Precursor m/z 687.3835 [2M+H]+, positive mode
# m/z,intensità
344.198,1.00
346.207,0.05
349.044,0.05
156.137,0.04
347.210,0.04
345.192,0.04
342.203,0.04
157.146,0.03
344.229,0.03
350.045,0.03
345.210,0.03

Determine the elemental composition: C19H25N3O3. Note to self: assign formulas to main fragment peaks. 344.198 C19H26N3O3+, 156.137 C9H18NO+. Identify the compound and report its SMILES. COCCN1CCC(CNC(=O)c2cc(=O)c3ccccc3[nH]2)CC1. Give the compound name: N-{[1-(2-methoxyethyl)piperidin-4-yl]methyl}-4-oxo-1,4-dihydroquinoline-2-carboxamide. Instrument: Bruker timsTOF Pro 2. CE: 20/40/60 eV combined.
